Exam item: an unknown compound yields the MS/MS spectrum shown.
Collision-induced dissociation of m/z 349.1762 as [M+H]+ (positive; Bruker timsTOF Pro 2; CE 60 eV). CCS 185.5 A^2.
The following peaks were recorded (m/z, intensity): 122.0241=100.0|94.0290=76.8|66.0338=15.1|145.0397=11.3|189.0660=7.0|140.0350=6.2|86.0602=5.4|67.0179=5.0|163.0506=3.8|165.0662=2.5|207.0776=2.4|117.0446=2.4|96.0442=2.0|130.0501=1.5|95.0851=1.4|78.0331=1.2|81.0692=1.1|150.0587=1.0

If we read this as [M+H]+, the neutral should be 349.1762 - 1.0073 = 348.1689 Da.
Taking C18H24N2O5 from the 56 candidates at 10 ppm (+1.2 ppm error, RDBE 8).
The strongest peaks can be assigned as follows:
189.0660 C10H9N2O2+, loss of C8H16O3
145.0397 C8H5N2O+, loss of C10H20O4
122.0241 C6H4NO2+, loss of C12H21NO3
94.0290 C5H4NO+, loss of C13H21NO4
66.0338 C4H4N+, loss of C14H21NO5
Suggested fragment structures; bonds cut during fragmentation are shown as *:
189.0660 *c1cc(C(=O)N2CCOCC2*)ccn1
122.0241 *Oc1cc(C(*)=O)ccn1
94.0290 *Oc1cc(*)ccn1
Solution: 2-{4-[2-(cyclohexyloxy)pyridine-4-carbonyl]morpholin-3-yl}acetic acid (C18H24N2O5), SMILES c1cc(C(=O)N2CCOCC2CC(=O)O)cc(OC2CCCCC2)n1.
